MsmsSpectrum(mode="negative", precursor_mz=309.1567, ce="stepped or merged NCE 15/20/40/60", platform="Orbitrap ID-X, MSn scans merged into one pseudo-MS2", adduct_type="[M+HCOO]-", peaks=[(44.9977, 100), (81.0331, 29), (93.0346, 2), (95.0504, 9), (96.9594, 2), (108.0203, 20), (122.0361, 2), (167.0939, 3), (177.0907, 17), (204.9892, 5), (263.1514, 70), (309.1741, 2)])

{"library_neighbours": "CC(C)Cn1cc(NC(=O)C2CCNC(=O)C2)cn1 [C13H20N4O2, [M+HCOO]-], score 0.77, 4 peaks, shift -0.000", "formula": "C13H20N4O2", "precursor_ion": "C14H21N4O4-", "fragments": "263.1514 C13H19N4O2-; 177.0907 C9H11N3O-; 108.0203 C4H2N3O-; 95.0504 C6H7O-; 81.0331 C3H3N3-", "rdbe": "6", "smiles": "CC1(C)CC1C(=O)Nc1cnn(CC(=O)N(C)C)c1"}
